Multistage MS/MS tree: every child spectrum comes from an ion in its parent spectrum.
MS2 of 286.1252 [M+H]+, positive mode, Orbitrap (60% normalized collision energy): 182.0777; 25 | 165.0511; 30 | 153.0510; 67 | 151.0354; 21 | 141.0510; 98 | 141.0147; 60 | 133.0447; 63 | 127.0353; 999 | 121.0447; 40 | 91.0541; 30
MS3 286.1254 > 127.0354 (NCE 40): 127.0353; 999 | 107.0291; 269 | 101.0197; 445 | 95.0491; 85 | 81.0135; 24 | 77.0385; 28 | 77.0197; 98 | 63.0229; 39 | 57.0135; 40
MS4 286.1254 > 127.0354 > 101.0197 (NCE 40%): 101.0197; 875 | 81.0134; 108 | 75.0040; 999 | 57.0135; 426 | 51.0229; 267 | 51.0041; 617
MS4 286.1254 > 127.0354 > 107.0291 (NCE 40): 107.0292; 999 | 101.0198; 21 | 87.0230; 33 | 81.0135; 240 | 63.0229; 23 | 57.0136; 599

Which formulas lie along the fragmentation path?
C14H18F2NO3+ -(C7H13NO3)-> C7H5F2+ -(C2H2)-> C5H3F2+
C14H18F2NO3+ -(C7H13NO3)-> C7H5F2+ -(FH)-> C7H4F+
FORMULA	C14H17F2NO3
NAME	rac-ethyl 2-{[(2R,3S)-2-(3,4-difluorophenyl)oxolan-3-yl]amino}acetate
SMILES	CCOC(=O)CNC1CCOC1c1ccc(F)c(F)c1
